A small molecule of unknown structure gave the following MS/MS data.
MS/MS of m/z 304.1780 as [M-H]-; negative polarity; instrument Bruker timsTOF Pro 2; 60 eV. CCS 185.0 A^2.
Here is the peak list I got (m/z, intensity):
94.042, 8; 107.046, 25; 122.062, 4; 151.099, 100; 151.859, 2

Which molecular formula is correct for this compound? C15H23N5O2
Which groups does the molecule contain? amide, piperidine
Structure, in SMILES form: c1(C2CCN(C(=O)CC3CC3C)CC2)n[nH]c(C(=O)NC)n1
